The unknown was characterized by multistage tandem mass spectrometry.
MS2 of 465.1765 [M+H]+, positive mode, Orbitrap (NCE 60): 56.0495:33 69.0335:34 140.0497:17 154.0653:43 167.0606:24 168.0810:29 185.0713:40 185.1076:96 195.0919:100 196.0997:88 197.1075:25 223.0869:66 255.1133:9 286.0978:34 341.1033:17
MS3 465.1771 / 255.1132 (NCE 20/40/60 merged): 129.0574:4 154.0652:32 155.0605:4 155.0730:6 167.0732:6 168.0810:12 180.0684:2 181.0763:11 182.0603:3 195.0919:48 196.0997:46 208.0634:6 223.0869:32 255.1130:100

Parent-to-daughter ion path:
C24H25N4O6+, minus C9H10N2O4 gives C15H15N2O2+
Chemical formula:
C24H24N4O6
Compound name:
Tryptoquivaline R
What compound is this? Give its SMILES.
COC(=O)C(CC1(O)c2ccccc2N2C(=O)C(C)(C)N(O)C21)n1cnc2ccccc2c1=O
